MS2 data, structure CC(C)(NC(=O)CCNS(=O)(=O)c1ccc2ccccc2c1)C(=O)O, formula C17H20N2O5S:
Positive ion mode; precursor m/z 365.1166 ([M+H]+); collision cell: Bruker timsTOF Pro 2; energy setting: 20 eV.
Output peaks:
<peaks>
104.0713; I=10
191.0170; I=14
220.0434; I=66
262.0531; I=11
319.1119; I=100
321.1099; I=9
</peaks>
